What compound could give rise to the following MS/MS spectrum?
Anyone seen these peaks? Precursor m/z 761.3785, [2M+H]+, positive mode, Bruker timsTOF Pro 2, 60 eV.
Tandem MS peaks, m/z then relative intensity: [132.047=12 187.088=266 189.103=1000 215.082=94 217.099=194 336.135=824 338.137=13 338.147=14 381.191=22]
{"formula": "C21H24N4O3", "groups": "amide, benzene ring, imidazole", "smiles": "CCCn1c(=O)n(CC(=O)Nc2cccc(C(=O)N(C)C)c2)c2ccccc21", "name": "N,N-dimethyl-3-[2-(2-oxo-3-propyl-2,3-dihydro-1H-1,3-benzodiazol-1-yl)acetamido]benzamide"}
